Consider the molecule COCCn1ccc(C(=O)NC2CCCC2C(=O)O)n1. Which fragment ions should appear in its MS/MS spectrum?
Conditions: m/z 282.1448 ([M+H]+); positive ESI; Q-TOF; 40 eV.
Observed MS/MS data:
153.066:100[C7H9N2O2+] 95.050:80[C6H7O+] 95.024:25[C4H3N2O+] 121.040:4[C6H5N2O+] 109.040:3[C5H5N2O+] 152.083:3[C7H10N3O+]
Collision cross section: 165.8
